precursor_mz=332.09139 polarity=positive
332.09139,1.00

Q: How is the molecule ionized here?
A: [M]+
Q: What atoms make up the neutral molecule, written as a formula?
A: C20H14NO4+
Q: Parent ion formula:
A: C20H14NO4+
Q: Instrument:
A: Orbitrap ID-X
Q: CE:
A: 20% (normalized)
